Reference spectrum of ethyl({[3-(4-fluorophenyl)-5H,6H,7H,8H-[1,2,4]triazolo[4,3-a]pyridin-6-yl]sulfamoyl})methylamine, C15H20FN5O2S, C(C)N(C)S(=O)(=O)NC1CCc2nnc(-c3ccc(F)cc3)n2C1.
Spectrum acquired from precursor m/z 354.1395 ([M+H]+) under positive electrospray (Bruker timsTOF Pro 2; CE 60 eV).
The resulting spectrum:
Intense, 30-100%: 122.0405,204.0939,190.0788,216.0941,202.0785. Moderate, 5-30%: 176.0628,137.0521,149.0516,95.0294,189.0703,110.0404,164.0627.
